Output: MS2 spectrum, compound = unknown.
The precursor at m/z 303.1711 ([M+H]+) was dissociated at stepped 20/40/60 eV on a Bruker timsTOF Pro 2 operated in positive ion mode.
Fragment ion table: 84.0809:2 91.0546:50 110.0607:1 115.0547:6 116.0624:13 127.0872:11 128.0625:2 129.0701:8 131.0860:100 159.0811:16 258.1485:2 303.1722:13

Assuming [M+H]+, what neutral mass results? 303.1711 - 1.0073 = 302.1638 Da.
Searched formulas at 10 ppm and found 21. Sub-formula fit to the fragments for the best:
C17H22N2O3 +2.6 ppm, 99%
C10H19FN8O2 +7.7 ppm, 93%
C12H20F2N6O -9.4 ppm, 89%
best_formula=C17H22N2O3 ppm_error=+2.6 rdbe=8
Consistent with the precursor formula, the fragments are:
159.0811 C11H11O+, loss of C6H12N2O2
131.0860 C10H11+, loss of C7H12N2O3
129.0701 C10H9+, loss of C7H14N2O3
127.0872 C6H11N2O+, loss of C11H12O2
116.0624 C9H8+, loss of C8H15N2O3
115.0547 C9H7+, loss of C8H16N2O3
91.0546 C7H7+, loss of C10H16N2O3
Spectrum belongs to 3-hydroxy-1-[1-(2-methylphenyl)cyclopropanecarbonyl]piperidine-3-carboxamide (C17H22N2O3); structure given as Cc1ccccc1C1(C(=O)N2CCCC(O)(C(N)=O)C2)CC1.
